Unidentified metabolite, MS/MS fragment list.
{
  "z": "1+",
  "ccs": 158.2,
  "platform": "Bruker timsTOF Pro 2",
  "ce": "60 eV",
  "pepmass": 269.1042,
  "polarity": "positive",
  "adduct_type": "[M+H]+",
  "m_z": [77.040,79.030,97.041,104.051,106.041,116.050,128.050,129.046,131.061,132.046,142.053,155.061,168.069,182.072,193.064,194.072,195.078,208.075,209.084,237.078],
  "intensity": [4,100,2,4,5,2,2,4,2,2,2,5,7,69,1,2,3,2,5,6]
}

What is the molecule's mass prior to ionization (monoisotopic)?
268.0960
PRECURSOR_FORMULA:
C14H13N4O2+
Dominant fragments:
237.078 C13H9N4O+, 209.084 C12H9N4+, 77.040 C6H5+
Interpret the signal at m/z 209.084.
C12H9N4+
Neutral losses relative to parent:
CH4O (methanol) to 237.078
Key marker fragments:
77.040 = phenyl
Molecular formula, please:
C14H12N4O2
Calc. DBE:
11
What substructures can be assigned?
methoxy; carbamate; benzene ring; imidazole; pyrimidine
Compound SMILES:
COC(=O)Nc1c(-c2ccccc2)nc2ncccn12
